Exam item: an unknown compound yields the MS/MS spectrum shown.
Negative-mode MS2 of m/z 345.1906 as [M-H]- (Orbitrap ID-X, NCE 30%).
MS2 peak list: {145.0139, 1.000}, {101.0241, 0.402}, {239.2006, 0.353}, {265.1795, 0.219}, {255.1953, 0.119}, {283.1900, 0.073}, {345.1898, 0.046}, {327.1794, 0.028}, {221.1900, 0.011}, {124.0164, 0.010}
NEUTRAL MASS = 346.1992
FORMULA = C17H30O7
RDBE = 3
CLASS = Carboxylic acids and derivatives / Tricarboxylic acids and derivatives
NP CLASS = Fatty acids; Fatty Acids and Conjugates
SMILES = CCCCCCCCCCC(C(=O)O)C(O)(CCC(=O)O)C(=O)O
NAME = (3S,4S)-3-hydroxytetradecane-1,3,4-tricarboxylic acid
REPORTED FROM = Artemisia granatensis
